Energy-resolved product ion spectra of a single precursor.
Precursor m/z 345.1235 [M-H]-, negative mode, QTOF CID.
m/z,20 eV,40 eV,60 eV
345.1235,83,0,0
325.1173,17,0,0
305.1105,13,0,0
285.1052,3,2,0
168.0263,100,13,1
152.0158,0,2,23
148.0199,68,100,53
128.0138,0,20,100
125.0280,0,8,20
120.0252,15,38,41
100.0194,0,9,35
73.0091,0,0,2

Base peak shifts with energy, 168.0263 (C8H4F2NO-) first, then 128.0138 (C8H2NO-) at the top of the ramp.
Question: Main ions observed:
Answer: 325.1173 C16H16F3N2O2-, 305.1105 C16H15F2N2O2-, 168.0263 C8H4F2NO-, 152.0158 C7H3FNO2-, 148.0199 C8H3FNO-, 128.0138 C8H2NO-, 125.0280 C6H4FNO-, 120.0252 C7H3FN-
Question: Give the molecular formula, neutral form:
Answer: C16H18F4N2O2
Question: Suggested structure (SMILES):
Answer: O(CC(F)(F)F)c1cc(F)ccc1NC(=O)C1CC12CCNCC2
